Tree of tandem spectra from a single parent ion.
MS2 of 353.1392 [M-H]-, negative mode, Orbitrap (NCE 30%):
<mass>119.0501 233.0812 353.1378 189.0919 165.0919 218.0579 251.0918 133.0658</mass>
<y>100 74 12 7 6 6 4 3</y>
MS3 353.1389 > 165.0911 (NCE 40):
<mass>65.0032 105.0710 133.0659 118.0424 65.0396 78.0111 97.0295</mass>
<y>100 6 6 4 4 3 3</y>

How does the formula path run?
C21H21O5- -(C11H8O3)-> C10H13O2-
1. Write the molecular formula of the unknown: C21H22O5
2. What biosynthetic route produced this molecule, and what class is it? Shikimates and Phenylpropanoids / Flavonoids / Flavanones
3. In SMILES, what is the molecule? COc1cc(O)c(CC=C(C)C)c2c1C(=O)CC(c1ccc(O)cc1)O2
4. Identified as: Isoxanthohumol(Sophora)
5. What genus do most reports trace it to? Humulus
